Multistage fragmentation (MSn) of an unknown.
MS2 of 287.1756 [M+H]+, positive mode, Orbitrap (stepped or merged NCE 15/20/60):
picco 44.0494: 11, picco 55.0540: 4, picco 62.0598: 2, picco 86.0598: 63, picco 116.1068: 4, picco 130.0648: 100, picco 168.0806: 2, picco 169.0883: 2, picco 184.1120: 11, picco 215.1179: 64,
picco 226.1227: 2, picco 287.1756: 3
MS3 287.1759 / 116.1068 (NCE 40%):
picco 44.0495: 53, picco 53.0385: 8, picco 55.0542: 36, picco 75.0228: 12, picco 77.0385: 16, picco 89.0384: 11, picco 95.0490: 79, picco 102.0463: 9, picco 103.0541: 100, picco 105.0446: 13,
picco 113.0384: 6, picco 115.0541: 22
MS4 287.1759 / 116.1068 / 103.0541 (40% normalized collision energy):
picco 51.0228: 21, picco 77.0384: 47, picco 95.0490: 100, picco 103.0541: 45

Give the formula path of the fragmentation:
C17H23N2O2+, minus C11H9NO gives C6H14NO+
{"formula": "C17H22N2O2", "smiles": "C=C(C)COCCNC(=O)CCc1c[nH]c2ccccc12"}
